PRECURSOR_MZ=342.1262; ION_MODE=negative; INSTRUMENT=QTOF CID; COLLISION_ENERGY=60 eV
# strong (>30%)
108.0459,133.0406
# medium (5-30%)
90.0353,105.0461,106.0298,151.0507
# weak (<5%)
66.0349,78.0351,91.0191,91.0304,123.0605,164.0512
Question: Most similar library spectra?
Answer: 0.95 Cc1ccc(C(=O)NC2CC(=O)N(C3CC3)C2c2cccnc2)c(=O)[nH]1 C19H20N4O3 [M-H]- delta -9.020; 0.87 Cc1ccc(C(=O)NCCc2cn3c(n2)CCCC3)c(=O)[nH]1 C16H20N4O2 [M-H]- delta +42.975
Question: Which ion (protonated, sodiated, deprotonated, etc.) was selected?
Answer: [M-H]-
Question: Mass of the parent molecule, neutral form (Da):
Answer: 343.1332
Question: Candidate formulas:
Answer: C18H18FN3O3 (+0.7 ppm), C16H20F3N3S (+1.4 ppm), C11H24ClFN5O2P (-1.6 ppm), C13H27ClNO5P (+5.7 ppm); 59 CHNOPSFCl formulas within 10 ppm
Question: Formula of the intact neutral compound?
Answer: C18H18FN3O3
Question: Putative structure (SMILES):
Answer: Cc1ccc(C(=O)NC2CC(=O)N(C)C2c2ccc(F)cc2)c(=O)[nH]1
Question: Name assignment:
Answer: N-[2-(4-fluorophenyl)-1-methyl-5-oxopyrrolidin-3-yl]-6-methyl-2-oxo-1,2-dihydropyridine-3-carboxamide
